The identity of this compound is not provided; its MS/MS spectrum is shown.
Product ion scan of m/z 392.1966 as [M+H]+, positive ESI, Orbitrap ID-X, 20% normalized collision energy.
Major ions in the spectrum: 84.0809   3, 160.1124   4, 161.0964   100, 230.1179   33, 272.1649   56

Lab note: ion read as [M+H]+, so M = 392.1966 - 1.0073 = 391.1893 Da.
For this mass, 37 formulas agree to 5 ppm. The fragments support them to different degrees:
C13H23F2N9O3 +0.3 ppm, 100%
C23H25N3O3 -0.7 ppm, 100%
C18H26ClN7O +1.5 ppm, 100%
C17H26N7O2P +2.0 ppm, 100%
C16H25N9OS -2.4 ppm, 100%
Result: C23H25N3O3 (-0.7 ppm, RDBE 13). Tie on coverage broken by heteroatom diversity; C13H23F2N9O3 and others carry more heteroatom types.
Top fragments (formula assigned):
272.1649 C17H22NO2+, loss of C6H4N2O
230.1179 C14H16NO2+, loss of C9H10N2O
161.0964 C11H13O+, loss of C12H13N3O2
160.1124 C11H14N+, loss of C12H12N2O3
84.0809 C5H10N+, loss of C18H16N2O3; tetrahydropyridinium (piperidine type)
Compound: c1(C2(C(=O)N3CCC(Oc4ncccc4C#N)CC3)CCOCC2)ccccc1; Formula: C23H25N3O3
